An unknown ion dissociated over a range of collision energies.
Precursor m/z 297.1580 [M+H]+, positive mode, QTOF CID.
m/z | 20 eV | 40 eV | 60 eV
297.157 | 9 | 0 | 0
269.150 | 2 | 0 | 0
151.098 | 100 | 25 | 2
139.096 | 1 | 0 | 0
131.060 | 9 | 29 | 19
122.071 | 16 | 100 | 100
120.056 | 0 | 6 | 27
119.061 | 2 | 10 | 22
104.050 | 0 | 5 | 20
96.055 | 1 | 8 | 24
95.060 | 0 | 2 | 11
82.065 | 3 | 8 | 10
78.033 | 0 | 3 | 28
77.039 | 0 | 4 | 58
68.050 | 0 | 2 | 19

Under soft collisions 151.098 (C7H11N4+) leads; under hard collisions 122.071 (C6H8N3+) leads.
FRAGMENTS	151.098 C7H11N4+; 122.071 C6H8N3+; 120.056 C6H6N3+; 96.055 C4H6N3+; 95.060 C5H7N2+; 77.039 C6H5+; 68.050 C4H6N+
FORMULA	C14H16N8
SMILES	c1ccc(-n2nnnc2CNC2CCc3ncnn3C2)cc1
